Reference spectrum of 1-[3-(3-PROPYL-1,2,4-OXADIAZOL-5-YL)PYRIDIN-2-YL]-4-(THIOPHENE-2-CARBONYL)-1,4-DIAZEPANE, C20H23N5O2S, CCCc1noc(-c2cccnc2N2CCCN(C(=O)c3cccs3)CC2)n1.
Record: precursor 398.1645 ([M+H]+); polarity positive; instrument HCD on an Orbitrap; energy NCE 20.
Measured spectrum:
strong (>30%): 398.164 168.048
medium (5-30%): 243.124 110.990 245.139
weak (<5%): 161.071 314.161 154.032 314.095
